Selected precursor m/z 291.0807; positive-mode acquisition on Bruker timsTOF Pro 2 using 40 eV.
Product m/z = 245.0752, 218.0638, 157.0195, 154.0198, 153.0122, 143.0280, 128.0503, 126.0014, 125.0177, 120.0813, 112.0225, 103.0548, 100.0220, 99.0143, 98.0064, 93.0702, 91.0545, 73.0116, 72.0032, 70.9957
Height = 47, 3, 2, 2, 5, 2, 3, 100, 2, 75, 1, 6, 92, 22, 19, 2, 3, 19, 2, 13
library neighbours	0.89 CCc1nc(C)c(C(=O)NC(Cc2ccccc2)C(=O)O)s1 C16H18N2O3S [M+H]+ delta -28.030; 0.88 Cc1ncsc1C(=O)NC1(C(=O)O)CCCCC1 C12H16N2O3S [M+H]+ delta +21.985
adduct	[M+H]+
neutral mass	290.0725
formula	C14H14N2O3S
precursor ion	C14H15N2O3S+
smiles	Cc1ncsc1C(=O)NC(Cc1ccccc1)C(=O)O
